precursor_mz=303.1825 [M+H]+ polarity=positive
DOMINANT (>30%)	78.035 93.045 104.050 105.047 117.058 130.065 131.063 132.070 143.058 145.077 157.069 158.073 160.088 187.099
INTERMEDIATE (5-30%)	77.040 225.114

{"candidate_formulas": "C11H25F3N4S (+0.1 ppm), C14H27N2O3P (-2.3 ppm), C16H22N4O2 (+3.1 ppm), C11H23ClN8 (+6.0 ppm); 17 CHNOPSFCl formulas within 10 ppm", "formula": "C16H22N4O2", "smiles": "Cc1cnn(-c2cccc(N3CC(CO)OC(C)(C)C3)n2)c1", "instrument": "Bruker timsTOF Pro 2", "collision_energy": "60 eV"}
